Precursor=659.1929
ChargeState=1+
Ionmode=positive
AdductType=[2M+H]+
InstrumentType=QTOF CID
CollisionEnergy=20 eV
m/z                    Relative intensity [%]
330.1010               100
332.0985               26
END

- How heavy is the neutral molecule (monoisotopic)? 329.0931
- Which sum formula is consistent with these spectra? C17H16ClN3O2
- Precursor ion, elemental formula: C34H33Cl2N6O4+
